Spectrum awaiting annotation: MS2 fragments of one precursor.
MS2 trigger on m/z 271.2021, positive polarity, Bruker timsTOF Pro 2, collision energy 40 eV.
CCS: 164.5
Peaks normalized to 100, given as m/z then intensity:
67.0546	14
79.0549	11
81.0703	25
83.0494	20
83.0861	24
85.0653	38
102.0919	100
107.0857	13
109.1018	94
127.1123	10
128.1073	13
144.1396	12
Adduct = [M+H]+
Formula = C14H26N2O3
Smiles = C1(C(C)C)OCCC1CNC(=O)NCC1CCOC1
